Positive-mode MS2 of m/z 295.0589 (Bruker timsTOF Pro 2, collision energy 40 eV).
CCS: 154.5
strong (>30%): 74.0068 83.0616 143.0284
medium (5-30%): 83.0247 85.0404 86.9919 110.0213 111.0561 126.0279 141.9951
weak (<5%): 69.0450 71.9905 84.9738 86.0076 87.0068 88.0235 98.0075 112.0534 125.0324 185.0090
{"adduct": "[M+H]+", "formula": "C8H9F3N6OS", "fragments": "85.0404 C3H5N2O+, 83.0616 C4H7N2+, 83.0247 C3H3N2O+", "groups": "thioether, trifluoromethyl", "name": "5-{[1-(3-methyl-1,2,4-oxadiazol-5-yl)ethyl]sulfanyl}-1-(2,2,2-trifluoroethyl)-1H-1,2,3,4-tetrazole", "smiles": "Cc1noc(C(C)Sc2nnnn2CC(F)(F)F)n1"}
